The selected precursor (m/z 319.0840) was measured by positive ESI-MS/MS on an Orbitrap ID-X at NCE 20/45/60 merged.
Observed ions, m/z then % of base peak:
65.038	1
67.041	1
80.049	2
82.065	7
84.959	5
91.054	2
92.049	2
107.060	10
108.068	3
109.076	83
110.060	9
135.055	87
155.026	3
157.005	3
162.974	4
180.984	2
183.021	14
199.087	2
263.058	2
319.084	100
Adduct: [M+H]+
Neutral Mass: 318.0771
Precursor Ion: C16H16ClN2O3+
Fragments: 183.021 C9H8ClO2+; 155.026 C8H8ClO+; 135.055 C7H7N2O+; 109.076 C6H9N2+; 108.068 C6H8N2+; 107.060 C6H7N2+
Formula: C16H15ClN2O3
Rdbe: 10
Groups: amide; benzene ring; pyridine; aryl chloride
Smiles: Cc1ccncc1NC(=O)Cc1cc(Cl)c2c(c1)OCCO2
